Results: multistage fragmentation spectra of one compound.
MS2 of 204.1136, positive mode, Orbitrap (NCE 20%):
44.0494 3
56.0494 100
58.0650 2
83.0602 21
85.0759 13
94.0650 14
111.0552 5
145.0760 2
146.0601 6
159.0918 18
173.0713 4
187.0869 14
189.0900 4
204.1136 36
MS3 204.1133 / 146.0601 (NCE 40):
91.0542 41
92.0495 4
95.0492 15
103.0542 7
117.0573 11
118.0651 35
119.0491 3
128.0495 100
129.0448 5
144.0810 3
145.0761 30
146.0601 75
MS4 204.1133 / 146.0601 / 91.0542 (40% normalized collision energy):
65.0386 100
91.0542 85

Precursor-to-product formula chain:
C11H14N3O+, minus C2H6N2 gives C9H8NO+, minus C2HNO gives C7H7+
- Adduct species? [M+H]+
- Which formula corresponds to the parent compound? C11H13N3O
- Candidate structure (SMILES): Cc1c(N)c(=O)n(-c2ccccc2)n1C
- Identify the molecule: 4-Aminoantipyrine
